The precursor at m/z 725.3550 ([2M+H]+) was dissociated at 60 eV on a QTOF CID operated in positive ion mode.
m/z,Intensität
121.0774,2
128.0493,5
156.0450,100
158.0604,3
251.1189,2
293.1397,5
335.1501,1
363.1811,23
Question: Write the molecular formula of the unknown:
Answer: C21H22N4O2
Question: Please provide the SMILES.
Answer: CC(C)c1nnc(C23CCC2CCN3C(=O)c2cncc3ccccc23)o1
